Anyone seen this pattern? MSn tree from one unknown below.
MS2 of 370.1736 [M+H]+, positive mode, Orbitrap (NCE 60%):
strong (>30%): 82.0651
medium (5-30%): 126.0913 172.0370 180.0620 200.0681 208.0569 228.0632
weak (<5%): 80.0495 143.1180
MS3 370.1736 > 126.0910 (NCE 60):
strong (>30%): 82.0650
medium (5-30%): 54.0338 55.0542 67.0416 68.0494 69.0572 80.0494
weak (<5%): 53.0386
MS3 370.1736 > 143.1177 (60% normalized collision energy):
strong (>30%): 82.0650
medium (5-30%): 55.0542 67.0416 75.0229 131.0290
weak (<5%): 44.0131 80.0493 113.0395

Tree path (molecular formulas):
C18H23F3N3O2+ -(C11H11F3N2O)-> C7H12NO+
C18H23F3N3O2+ -(C11H8F3NO)-> C7H15N2O+
Candidate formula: C18H22F3N3O2. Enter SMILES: c1c(N2CC(NC(=O)CCC3CCNC3)CC2=O)cccc1C(F)(F)F.
